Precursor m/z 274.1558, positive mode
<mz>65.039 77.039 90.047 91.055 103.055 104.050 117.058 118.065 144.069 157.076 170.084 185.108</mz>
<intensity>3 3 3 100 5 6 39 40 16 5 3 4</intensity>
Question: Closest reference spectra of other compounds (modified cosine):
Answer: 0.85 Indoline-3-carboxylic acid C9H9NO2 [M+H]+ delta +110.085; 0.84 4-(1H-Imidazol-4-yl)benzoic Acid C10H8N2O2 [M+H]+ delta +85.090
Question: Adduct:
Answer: [M+H]+
Question: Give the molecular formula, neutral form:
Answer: C15H19N3O2
Question: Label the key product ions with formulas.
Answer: 185.108 C12H13N2+; 170.084 C11H10N2+; 157.076 C10H9N2+; 144.069 C9H8N2+; 77.039 C6H5+
Question: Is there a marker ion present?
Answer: 77.039 = phenyl
Question: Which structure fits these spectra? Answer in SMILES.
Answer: CCC(NC(=O)COC)c1nc(-c2ccccc2)c[nH]1
Question: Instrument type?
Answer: Bruker timsTOF Pro 2
Question: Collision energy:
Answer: 60 eV
Question: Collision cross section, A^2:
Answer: 168.0
